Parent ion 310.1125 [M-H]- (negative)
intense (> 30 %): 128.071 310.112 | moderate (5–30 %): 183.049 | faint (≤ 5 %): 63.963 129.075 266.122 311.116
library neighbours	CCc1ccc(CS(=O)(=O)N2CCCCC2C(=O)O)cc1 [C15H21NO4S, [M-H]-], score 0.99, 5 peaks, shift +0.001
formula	C15H21NO4S
fragments	183.049 C9H11O2S-; 128.071 C6H10NO2-
rdbe	6
smiles	C1CCCC(C(=O)O)N1S(=O)(=O)Cc1ccc(C)c(C)c1
instrument	Bruker timsTOF Pro 2
collision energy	20/40/60 eV combined
